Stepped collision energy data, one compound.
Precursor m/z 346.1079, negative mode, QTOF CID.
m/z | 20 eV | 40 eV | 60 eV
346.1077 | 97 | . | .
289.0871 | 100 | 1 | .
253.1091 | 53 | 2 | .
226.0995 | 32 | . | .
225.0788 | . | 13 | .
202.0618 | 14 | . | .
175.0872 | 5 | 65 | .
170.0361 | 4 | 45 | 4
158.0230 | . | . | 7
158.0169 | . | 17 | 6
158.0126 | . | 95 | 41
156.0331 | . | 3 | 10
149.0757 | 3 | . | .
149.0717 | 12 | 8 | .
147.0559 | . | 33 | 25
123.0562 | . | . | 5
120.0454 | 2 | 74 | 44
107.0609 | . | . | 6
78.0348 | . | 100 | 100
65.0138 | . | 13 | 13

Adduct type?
[M-H]-
Can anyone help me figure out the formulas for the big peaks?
175.0872 C10H11N2O-; 158.0126 C5H5ClN3O-; 149.0717 C8H9N2O-; 147.0559 C8H7N2O-; 120.0454 C7H6NO-; 78.0348 C5H4N-
Molecular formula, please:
C16H18ClN5O2
Identify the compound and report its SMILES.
Cn1ncc(N2CCC(NC(=O)c3cccnc3)CC2)c(Cl)c1=O
